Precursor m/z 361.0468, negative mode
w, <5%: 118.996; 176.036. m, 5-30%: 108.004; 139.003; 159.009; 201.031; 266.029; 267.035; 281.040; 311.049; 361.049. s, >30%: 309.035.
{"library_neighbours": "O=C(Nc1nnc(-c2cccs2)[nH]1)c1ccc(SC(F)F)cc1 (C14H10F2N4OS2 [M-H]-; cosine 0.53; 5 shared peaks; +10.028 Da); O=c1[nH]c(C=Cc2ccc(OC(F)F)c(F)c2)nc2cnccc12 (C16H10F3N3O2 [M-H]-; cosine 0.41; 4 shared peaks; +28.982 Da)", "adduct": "[M-H]-", "candidate_formulas": "C17H12F2N2O3S (+1.1 ppm), C9H17ClFN4O6P (-4.8 ppm), C11H15ClN6O4S (-6.4 ppm), C11H17ClF2N2O5S (+7.2 ppm); 158 CHNOPSFCl formulas within 10 ppm", "formula": "C17H12F2N2O3S", "precursor_ion": "C17H11F2N2O3S-", "fragments": "311.049 C16H11N2O3S-; 309.035 C16H9N2O3S-; 201.031 C10H5N2O3-; 176.036 C9H6NO3-; 159.009 C9H3O3-; 139.003 C7H4FS-; 118.996 C7H3S-; 108.004 C6H4S-", "smiles": "CN1C(=O)c2ccc(NC(=O)c3ccc(SC(F)F)cc3)cc2C1=O", "instrument": "Bruker timsTOF Pro 2", "collision_energy": "40 eV", "ccs": "183.8"}
